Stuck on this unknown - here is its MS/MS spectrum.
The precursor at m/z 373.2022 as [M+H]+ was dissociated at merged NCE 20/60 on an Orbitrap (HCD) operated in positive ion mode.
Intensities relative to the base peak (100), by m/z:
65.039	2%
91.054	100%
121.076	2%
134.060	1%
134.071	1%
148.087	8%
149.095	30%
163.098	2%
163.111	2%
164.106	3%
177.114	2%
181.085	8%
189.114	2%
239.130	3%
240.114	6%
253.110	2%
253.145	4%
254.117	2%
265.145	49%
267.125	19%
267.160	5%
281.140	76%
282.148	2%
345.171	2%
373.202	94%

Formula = C23H24N4O
Groups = aniline nitrogen, benzene ring, pyrimidine
Smiles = c1ccc(CNc2nc(N3CCOc4ccccc43)nc3c2CCCC3)cc1
